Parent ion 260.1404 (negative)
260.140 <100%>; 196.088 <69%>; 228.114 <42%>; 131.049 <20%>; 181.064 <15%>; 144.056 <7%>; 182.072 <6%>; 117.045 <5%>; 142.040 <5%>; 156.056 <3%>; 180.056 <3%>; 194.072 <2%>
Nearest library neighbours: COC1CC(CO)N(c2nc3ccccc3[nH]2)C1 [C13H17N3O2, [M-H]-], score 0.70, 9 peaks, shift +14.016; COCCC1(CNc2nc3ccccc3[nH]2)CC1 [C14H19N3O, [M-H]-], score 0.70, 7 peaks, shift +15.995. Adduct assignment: [M-H]-. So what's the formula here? C14H19N3O2. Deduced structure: COCC1CC(OC)CN1c1nc2ccccc2[nH]1. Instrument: Bruker timsTOF Pro 2. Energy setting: 20/40/60 eV combined. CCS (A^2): 165.2.
